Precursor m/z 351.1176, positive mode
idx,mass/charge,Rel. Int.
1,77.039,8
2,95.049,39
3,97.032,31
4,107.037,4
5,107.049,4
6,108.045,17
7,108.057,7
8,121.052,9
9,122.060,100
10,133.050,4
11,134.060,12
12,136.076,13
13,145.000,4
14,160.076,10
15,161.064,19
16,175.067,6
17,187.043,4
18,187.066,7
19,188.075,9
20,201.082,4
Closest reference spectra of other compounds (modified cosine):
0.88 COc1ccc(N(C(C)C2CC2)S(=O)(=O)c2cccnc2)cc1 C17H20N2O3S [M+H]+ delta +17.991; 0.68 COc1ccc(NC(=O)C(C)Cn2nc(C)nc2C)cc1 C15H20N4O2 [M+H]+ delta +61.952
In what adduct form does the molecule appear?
[M+H]+
Formulas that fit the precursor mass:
C17H19FN2O3S (+0.8 ppm), C12H22F4N2OS2 (-1.8 ppm), C15H23ClO7 (-8.3 ppm), C10H20ClN8O2P (-9.2 ppm); 101 CHNOPSFCl formulas within 10 ppm
Proposed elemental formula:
C17H19FN2O3S
Diagnostic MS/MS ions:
77.039 = phenyl
Q: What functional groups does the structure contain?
methoxy; aniline nitrogen; sulfonamide; benzene ring; pyridine; aryl fluoride
What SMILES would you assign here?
COc1ccc(N(C(C)C2CC2)S(=O)(=O)c2cncc(F)c2)cc1
So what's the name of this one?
N-(1-cyclopropylethyl)-5-fluoro-N-(4-methoxyphenyl)pyridine-3-sulfonamide
Instrument:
Bruker timsTOF Pro 2
Energy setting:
60 eV
CCS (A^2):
181.3
